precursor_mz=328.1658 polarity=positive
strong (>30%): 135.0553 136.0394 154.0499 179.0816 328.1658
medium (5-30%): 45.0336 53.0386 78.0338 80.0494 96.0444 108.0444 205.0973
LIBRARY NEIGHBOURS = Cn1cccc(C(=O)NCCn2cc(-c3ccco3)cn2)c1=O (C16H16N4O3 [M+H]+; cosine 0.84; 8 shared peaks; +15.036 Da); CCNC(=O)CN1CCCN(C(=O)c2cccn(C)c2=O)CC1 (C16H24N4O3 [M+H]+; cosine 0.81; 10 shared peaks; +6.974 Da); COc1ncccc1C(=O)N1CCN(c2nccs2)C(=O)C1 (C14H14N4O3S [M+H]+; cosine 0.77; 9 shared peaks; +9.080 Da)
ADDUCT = [M+H]+
FORMULA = C18H21N3O3
SMILES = COc1ccccc1N1CCN(C(=O)c2cccn(C)c2=O)CC1
INSTRUMENT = Orbitrap ID-X, MSn scans merged into one pseudo-MS2
COLLISION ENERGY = NCE 20/30/40/60 merged
